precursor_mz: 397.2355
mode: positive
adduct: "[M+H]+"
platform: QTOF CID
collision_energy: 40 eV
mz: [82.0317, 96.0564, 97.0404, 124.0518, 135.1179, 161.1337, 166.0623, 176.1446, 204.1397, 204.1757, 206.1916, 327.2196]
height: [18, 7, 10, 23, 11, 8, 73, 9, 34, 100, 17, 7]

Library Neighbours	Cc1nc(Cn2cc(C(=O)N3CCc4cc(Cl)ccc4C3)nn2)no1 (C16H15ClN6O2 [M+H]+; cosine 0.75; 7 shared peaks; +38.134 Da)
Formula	C21H28N6O2
Fragments	206.1916 C14H24N+; 204.1757 C14H22N+; 204.1397 C13H18NO+; 176.1446 C12H18N+; 161.1337 C12H17+; 135.1179 C10H15+; 97.0404 C4H5N2O+
Rdbe	11
Smiles	Cc1nc(Cn2cc(C(=O)N3CCC4(CC3)C3CC5CC(C3)CC4C5)nn2)no1
